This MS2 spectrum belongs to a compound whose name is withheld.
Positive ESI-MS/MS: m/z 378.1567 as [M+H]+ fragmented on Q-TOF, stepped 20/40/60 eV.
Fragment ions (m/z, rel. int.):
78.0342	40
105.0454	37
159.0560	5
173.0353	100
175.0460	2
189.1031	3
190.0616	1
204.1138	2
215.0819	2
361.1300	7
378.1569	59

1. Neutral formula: C20H19N5O3
2. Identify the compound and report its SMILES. NC(=O)c1ccc(N2CCCC2)c(NC(=O)c2cnc3ccccn3c2=O)c1
